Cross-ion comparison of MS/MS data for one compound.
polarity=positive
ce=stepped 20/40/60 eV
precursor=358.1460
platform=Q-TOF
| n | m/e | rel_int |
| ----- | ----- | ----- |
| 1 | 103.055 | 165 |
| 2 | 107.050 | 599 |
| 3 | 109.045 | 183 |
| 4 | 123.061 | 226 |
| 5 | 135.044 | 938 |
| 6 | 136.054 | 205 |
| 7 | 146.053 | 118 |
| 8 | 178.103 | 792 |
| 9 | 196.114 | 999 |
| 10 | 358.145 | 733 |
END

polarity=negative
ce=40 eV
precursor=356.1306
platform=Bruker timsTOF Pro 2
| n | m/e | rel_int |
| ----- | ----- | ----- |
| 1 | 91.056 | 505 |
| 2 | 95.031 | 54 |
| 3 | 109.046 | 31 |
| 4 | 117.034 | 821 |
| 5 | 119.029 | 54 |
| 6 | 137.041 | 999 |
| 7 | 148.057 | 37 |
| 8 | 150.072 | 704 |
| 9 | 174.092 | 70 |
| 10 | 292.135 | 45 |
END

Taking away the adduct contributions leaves 357.1387 from 358.1460 as [M+H]+; 357.1379 from 356.1306 as [M-H]-.
1. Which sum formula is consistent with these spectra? C20H20FNO4
2. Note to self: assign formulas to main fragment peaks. from the [M-H]- precursor, 174.092 C11H12NO-, 150.072 C9H9FN-, 137.041 C8H6FO-, 117.034 C8H5O-, 91.056 C7H7-
3. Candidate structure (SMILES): CC1CN(C(=O)Cc2ccc(C(=O)O)cc2)CC(c2ccc(F)cc2)O1
